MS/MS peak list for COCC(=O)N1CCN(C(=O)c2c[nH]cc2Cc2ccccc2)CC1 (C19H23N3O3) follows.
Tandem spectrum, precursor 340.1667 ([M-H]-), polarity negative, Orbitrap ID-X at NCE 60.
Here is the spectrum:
88.040 100
156.081 47
41.998 29
157.097 18
182.060 8
102.055 6
239.118 5
181.053 4
268.145 3
89.024 3
184.076 3
96.045 2
